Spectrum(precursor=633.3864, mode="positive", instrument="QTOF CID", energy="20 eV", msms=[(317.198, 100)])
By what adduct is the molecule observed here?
[2M+H]+
What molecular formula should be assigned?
C17H24N4O2
